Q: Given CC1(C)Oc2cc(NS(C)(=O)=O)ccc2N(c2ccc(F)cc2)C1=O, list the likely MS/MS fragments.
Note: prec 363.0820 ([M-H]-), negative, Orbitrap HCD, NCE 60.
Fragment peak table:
148.076 999 "C9H10NO-"
215.062 960
76.970 391 "CHO2S-"
91.030 383
147.069 206 "C9H9NO-"
293.039 205 "C16H9N2O2S-"
213.046 200
78.986 198 "CH3O2S-"
63.962 173 "O2S-"
65.998 122
214.054 118 "C9H12NO3S-"
226.054 107 "C10H12NO3S-"
187.067 105 "C11H8FN2-"
110.041 74 "C6H5FN-"
106.066 59
269.072 54 "C15H10FN2O2-"
118.029 36 "C7H4NO-"
244.077 35
107.050 34
117.996 31
